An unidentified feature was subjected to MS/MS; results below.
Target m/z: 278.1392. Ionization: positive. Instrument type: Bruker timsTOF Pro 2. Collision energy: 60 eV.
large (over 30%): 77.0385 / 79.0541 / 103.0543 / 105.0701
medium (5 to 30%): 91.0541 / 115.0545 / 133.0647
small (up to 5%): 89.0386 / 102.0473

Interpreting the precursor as [M+H]+ gives M = 278.1392 - 1.0073, i.e. 277.1319 Da.
There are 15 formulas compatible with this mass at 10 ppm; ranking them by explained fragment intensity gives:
C15H19NO4 +1.9 ppm, 100%
C13H16FN5O -7.1 ppm, 100%
C16H15N5 -3.0 ppm, 96%
C15H20ClN3 -9.6 ppm, 96%
Equal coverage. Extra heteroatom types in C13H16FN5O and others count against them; C15H19NO4 stands (+1.9 ppm, RDBE 7).
Main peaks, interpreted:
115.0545 C9H7+, loss of C6H13NO4
105.0701 C8H9+, loss of C7H11NO4
103.0543 C8H7+, loss of C7H13NO4
79.0541 C6H7+, loss of C9H13NO4
77.0385 C6H5+, loss of C9H15NO4; phenyl
Hence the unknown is O=C(c1ccccc1CC)N1CCC(OC)(C(=O)O)C1, corresponding to C15H19NO4.
